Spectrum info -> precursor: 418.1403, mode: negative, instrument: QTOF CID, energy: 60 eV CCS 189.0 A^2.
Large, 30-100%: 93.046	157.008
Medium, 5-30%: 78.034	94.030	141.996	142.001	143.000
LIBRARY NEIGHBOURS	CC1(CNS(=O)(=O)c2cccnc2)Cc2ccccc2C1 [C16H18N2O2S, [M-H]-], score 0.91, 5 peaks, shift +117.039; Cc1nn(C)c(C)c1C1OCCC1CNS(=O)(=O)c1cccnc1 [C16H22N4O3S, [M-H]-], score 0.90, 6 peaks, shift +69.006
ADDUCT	[M-H]-
FORMULA	C18H24F3N3O3S
SMILES	O=C(NC1CCC(C(F)(F)F)CC1)C1CCN(S(=O)(=O)c2cccnc2)CC1
